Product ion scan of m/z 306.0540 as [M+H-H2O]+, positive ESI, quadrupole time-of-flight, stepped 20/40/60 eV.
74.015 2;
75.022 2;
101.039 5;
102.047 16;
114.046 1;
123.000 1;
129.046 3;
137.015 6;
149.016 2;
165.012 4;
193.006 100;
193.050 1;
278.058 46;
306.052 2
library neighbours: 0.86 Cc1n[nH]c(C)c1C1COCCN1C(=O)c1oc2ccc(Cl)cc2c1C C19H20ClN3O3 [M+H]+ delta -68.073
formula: C15H14ClNO5
rdbe: 9
groups: carboxylic acid, amide, benzene ring, morpholine, furan, aryl chloride
smiles: Cc1c(C(=O)N2CCOCC2C(=O)O)oc2c(Cl)cccc12
